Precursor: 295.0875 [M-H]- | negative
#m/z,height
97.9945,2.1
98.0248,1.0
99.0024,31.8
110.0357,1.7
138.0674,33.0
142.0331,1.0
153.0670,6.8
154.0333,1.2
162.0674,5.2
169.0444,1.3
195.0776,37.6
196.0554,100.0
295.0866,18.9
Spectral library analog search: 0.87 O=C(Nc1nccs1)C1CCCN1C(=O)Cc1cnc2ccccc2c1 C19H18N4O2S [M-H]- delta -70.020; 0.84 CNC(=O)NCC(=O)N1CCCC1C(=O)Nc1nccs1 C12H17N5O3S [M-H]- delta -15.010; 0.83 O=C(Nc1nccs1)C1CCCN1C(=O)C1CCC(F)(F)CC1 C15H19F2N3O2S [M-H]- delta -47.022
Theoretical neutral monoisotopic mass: 296.0943
Molecular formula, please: C12H16N4O3S
Which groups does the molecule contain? amide; pyrrolidine; thiazole
Inferred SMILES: C1CC(C(=O)Nc2nccs2)N(C(=O)CNC(C)=O)C1
Instrument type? Bruker timsTOF Pro 2
CE: stepped 20/40/60 eV
